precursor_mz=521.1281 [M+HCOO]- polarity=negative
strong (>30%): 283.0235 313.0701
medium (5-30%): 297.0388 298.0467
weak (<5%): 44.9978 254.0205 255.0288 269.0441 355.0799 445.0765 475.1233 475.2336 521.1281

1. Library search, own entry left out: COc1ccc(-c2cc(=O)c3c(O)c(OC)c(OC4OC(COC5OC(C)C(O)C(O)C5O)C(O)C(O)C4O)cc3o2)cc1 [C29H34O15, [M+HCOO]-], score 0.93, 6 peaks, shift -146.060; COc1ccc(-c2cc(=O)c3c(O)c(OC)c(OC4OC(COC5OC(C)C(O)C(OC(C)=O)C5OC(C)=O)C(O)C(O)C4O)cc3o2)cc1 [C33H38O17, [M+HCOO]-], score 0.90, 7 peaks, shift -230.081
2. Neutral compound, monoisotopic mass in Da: 476.1319
3. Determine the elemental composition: C23H24O11
4. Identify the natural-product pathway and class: Shikimates and Phenylpropanoids > Flavonoids
5. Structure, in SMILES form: c1cc(OC2OC(CO)C(O)C(O)C2O)ccc1-c1cc(=O)c2c(O)c(OC)c(OC)cc2o1
6. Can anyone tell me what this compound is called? Cirsimarin
7. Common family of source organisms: Asteraceae
8. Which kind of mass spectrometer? Orbitrap ID-X
9. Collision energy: merged NCE 15/20/60
